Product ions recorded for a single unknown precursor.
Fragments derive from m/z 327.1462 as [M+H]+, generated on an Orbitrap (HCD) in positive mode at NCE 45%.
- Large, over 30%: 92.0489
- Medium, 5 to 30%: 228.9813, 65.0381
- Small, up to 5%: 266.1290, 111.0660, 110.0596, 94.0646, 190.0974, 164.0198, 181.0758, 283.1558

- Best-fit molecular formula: C17H18N4O3
- In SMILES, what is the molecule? O=C(NCc1ccnc(N2CCCC2=O)c1)OCc1cccnc1
